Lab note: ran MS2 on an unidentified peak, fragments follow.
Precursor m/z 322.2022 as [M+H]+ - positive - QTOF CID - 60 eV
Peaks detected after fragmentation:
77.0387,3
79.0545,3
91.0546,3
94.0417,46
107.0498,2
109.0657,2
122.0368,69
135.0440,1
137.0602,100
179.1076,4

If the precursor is [M+H]+, then M = 322.2022 - 1.0073 = 321.1949 Da.
Candidate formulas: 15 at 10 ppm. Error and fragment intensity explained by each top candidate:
C18H27NO4 +2.8 ppm, 100%
C12H28N5O3P +6.1 ppm, 52%
C11H24FN7O3 +7.7 ppm, 52%
C13H25F2N5O2 -8.4 ppm, 52%
Formula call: C18H27NO4 | +2.8 ppm | RDBE 6
Observed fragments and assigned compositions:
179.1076 C11H15O2+, loss of C7H13NO2
137.0602 C8H9O2+, loss of C10H19NO2
122.0368 C7H6O2+, loss of C11H22NO2
94.0417 C6H6O+, loss of C12H22NO3
77.0387 C6H5+, loss of C12H23NO4; phenyl
Interpreted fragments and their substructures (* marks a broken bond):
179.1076 *Cc1ccc(OC)c(OCCC)c1
122.0368 *Oc1cc(*)ccc1OC
Compound: CCCOc1cc(CN2CCOC3(CCOC3)C2)ccc1OC; Formula: C18H27NO4
